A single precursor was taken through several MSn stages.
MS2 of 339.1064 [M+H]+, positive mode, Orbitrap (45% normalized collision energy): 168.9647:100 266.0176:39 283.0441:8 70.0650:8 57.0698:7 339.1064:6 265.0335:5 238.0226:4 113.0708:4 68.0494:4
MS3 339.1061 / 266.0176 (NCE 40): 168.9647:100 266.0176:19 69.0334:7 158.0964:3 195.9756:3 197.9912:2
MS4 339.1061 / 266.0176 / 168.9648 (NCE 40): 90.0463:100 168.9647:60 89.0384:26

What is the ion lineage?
C16H24BrN2O+, minus C4H11N gives C12H13BrNO+, minus C5H7NO gives C7H6Br+
{"formula": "C16H23BrN2O", "smiles": "CC(C)(C)NC(=O)C1CCN(Cc2ccccc2Br)C1"}
